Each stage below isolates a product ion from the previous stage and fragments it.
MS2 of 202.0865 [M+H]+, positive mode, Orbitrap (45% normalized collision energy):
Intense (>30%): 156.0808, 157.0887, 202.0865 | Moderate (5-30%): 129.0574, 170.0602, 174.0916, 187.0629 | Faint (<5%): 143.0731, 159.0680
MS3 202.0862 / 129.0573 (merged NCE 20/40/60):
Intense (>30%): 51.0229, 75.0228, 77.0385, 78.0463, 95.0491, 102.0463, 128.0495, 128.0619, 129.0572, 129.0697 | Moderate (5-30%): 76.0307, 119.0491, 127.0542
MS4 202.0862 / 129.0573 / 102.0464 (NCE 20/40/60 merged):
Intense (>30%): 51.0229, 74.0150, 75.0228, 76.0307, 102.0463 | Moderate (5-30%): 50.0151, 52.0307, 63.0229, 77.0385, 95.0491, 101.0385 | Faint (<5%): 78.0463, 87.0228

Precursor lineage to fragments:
C12H12NO2+, minus C3H5O2 gives C9H7N+, minus CHN gives C8H6+
{"formula": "C12H11NO2", "name": "2-(quinolin-3-yl)propanoic acid", "smiles": "CC(C(=O)O)c1cnc2ccccc2c1"}
